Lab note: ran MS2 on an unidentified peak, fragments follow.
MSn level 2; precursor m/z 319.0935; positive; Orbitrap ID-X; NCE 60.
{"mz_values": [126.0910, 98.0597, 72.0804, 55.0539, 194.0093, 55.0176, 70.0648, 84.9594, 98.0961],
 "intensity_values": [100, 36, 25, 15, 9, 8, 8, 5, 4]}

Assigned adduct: [M+H]+. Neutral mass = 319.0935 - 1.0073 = 318.0862 Da.
Accurate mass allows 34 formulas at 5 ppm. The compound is C16H18N2OS2 (+0.5 ppm, 9 rings plus double bonds).
Interpretation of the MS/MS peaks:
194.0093 C9H8NS2+, loss of C7H11NO
126.0910 C7H12NO+, loss of C9H7NS2
98.0961 C6H12N+, loss of C10H7NOS2
98.0597 C5H8NO+, loss of C11H11NS2
72.0804 C4H10N+, loss of C12H9NOS2
70.0648 C4H8N+, loss of C12H11NOS2; pyrrolinium (proline/pyrrolidine immonium)
55.0539 C4H7+, loss of C12H12N2OS2
55.0176 C3H3O+, loss of C13H16N2S2
Answer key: 3-oxo-3-(1-pyrrolidinyl)propyl 4-phenyl-1,3-thiazol-2-yl sulfide (C16H18N2OS2); SMILES O=C(CCSc1nc(-c2ccccc2)cs1)N1CCCC1
